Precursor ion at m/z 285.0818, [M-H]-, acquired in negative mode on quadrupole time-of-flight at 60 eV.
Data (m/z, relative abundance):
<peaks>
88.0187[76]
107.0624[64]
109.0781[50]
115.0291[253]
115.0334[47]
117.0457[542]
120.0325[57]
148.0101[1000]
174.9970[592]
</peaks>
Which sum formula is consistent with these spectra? C14H14N4OS
Structure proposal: Cc1n[nH]c(C)c1CC(=O)Nc1ccc2sncc2c1
